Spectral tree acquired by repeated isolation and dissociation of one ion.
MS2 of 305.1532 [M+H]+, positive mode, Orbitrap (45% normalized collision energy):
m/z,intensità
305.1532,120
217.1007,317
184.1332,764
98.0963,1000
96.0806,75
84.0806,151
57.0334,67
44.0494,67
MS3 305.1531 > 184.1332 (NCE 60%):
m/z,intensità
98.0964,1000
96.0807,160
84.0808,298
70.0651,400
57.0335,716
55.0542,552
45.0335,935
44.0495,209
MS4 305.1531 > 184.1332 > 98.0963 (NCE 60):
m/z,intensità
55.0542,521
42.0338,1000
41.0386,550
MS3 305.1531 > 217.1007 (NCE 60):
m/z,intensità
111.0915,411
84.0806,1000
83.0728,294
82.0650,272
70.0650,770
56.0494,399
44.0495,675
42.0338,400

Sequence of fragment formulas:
C13H25N2O4S+ -(C3H7NO2S)-> C10H18NO2+ -(C4H6O2)-> C6H12N+
C13H25N2O4S+ -(C4H8O2)-> C9H17N2O2S+
{"formula": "C13H24N2O4S", "smiles": "O=S(=O)(NC1CCCN(CC2COCCO2)C1)C1CC1"}
